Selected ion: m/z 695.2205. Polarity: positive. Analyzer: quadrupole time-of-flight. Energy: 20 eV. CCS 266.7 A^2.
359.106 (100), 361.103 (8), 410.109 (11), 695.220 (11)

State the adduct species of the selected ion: [2M+Na]+
Q: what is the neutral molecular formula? C16H18ClFN4O
